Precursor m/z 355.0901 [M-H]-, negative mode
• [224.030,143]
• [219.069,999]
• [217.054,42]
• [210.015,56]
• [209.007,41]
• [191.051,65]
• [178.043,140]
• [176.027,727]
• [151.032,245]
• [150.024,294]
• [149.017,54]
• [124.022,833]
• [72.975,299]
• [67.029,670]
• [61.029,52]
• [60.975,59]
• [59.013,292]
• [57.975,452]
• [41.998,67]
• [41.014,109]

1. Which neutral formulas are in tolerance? C14H20N4O3S2 (-0.9 ppm), C14H12N8O4 (-2.2 ppm), C11H18F2N4O5S (+2.2 ppm); 54 CHNOPSFCl formulas within 5 ppm
2. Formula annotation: C14H20N4O3S2
3. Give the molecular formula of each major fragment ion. 57.975 CNS-; 41.998 CNO-
4. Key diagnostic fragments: 41.998 = cyanate
5. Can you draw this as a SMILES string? Cc1sc2nc(SCC(=O)NCCOCCO)nc(N)c2c1C
6. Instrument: Orbitrap ID-X
7. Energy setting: 60% (normalized)
